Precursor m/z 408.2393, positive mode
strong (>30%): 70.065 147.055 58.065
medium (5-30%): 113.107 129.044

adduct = [M+H]+
formula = C23H29N5O2
smiles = C1CN(CC#CCOC2CCN(C(=O)c3cnc4ccccc4n3)CC2)CCN1C
instrument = Orbitrap ID-X
collision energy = NCE 60
